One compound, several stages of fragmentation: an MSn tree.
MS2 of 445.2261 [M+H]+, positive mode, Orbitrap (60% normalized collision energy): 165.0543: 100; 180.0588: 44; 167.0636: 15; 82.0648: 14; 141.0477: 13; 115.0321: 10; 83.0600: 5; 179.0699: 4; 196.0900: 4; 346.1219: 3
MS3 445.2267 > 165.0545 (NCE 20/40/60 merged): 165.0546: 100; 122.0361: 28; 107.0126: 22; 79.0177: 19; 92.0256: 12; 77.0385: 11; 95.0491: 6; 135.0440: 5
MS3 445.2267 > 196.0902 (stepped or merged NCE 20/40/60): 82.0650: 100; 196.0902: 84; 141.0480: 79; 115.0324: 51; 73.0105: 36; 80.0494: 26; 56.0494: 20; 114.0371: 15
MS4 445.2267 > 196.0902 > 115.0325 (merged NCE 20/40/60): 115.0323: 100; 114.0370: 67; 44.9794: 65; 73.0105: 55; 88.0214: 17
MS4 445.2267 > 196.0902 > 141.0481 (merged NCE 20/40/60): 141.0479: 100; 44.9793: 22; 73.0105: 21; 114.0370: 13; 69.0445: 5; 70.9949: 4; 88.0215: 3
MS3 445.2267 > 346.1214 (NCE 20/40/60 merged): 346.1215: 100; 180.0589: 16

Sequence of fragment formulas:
C23H33N4O3S+ -(C14H24N4S)-> C9H9O3+
C23H33N4O3S+ -(C14H19NO3)-> C9H14N3S+ -(C3H5N)-> C6H9N2S+
C23H33N4O3S+ -(C6H13N)-> C17H20N3O3S+
{"formula": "C23H32N4O3S", "name": "1-(2,4-DIMETHOXYBENZOYL)-4-{4-[(4-METHYLPIPERIDIN-1-YL)METHYL]-1,3-THIAZOL-2-YL}PIPERAZINE", "smiles": "C1CN(Cc2csc(N3CCN(C(=O)c4ccc(OC)cc4OC)CC3)n2)CCC1C"}
